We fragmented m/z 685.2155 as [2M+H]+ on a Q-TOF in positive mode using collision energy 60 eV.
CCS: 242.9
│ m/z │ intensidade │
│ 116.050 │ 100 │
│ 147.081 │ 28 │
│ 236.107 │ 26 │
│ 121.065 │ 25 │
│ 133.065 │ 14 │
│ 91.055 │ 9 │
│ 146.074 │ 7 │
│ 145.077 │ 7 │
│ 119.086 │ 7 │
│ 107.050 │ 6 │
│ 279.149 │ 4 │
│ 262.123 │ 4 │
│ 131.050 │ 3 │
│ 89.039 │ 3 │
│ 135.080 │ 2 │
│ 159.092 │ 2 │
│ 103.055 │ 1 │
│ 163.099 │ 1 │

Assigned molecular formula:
C18H18N2O3S
Elemental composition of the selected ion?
C36H37N4O6S2+
Q: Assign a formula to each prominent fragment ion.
147.081 C10H11O+; 121.065 C8H9O+; 116.050 C8H6N+
RDBE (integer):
11
Can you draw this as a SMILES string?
CC1c2ccccc2OC1CNS(=O)(=O)Cc1cccc(C#N)c1
